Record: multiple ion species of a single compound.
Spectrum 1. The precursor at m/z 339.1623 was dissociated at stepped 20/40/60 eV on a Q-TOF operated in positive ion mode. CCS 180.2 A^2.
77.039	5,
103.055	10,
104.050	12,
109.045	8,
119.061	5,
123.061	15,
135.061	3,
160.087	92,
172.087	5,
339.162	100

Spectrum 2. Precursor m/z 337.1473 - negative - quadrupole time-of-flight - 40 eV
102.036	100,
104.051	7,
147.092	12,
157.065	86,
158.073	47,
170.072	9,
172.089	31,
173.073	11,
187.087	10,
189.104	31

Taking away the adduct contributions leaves 338.1550 from 339.1623 as [M+H]+; 338.1546 from 337.1473 as [M-H]-.
FORMULA: C19H19FN4O
FRAGMENTS: from the [M+H]+ precursor, 160.087 C9H10N3+, 123.061 C8H8F+, 109.045 C7H6F+, 103.055 C8H7+, 77.039 C6H5+
SMILES: Cc1nc(-c2ccccc2)n(CC(=O)NCCc2ccc(F)cc2)n1
